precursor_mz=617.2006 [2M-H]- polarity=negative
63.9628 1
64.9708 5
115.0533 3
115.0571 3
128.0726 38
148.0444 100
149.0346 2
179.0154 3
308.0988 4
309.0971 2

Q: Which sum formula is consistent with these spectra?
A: C15H19NO4S
Q: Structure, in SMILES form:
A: O=C(O)C1CCCN(S(=O)(=O)C2Cc3ccccc3C2)C1
Q: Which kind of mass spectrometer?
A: Bruker timsTOF Pro 2
Q: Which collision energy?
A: 60 eV
Q: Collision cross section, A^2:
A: 229.6
